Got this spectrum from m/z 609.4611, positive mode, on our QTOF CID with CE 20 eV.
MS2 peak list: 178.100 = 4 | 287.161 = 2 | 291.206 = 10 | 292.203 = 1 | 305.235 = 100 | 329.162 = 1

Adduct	[2M+H]+
Formula	C17H28N4O
Precursor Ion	C34H57N8O2+
Smiles	C(NC(=O)N1CCC(c2ccn[nH]2)CC1)C1CCCCC1C
